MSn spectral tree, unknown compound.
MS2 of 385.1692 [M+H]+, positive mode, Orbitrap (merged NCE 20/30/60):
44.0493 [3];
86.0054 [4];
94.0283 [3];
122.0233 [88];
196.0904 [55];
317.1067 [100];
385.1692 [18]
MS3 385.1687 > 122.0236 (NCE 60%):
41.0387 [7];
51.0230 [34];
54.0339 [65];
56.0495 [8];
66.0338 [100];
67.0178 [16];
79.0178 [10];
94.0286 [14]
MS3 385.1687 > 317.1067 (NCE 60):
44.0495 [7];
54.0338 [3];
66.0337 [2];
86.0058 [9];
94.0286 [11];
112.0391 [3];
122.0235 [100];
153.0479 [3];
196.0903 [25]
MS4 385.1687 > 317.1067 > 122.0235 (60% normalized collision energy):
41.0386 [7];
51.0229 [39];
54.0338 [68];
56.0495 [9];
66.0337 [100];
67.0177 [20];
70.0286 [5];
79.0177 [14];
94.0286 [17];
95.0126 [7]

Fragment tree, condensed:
C20H25N4O2S+ -(C14H21N3S)-> C6H4NO2+
C20H25N4O2S+ -(C5H8)-> C15H17N4O2S+ -(C9H13N3S)-> C6H4NO2+
Best-fit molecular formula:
C20H24N4O2S
Which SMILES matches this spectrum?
O=C(c1ccc(OC2CCCC2)nc1)N1CC2CN(c3nccs3)CC2C1
